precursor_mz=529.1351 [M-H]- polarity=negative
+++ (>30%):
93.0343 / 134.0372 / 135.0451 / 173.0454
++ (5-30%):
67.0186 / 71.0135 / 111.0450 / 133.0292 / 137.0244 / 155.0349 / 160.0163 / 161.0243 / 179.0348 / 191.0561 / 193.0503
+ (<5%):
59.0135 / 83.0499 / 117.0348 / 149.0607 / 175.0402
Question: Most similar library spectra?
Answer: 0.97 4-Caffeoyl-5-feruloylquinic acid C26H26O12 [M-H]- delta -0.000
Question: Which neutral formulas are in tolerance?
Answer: C26H26O12 (-0.1 ppm), C28H21ClF2N6O (-1.8 ppm), C29H24F5O2P (-1.9 ppm), C17H26ClF3N8O4S (-2.8 ppm), C30H24ClFN2O4 (+2.9 ppm); 303 CHNOPSFCl formulas within 5 ppm
Question: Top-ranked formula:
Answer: C26H26O12
Question: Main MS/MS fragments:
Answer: 173.0454 C7H9O5-; 134.0372 C8H6O2-; 93.0343 C6H5O-
Question: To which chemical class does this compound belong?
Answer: Organic oxygen compounds > Organooxygen compounds > Alcohols and polyols
Question: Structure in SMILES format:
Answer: COc1ccc(C=CC(=O)OC2C(O)CC(O)(C(=O)O)CC2OC(=O)C=Cc2ccc(O)c(O)c2)cc1O
Question: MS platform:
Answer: Orbitrap ID-X
Question: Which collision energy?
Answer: 60% (normalized)
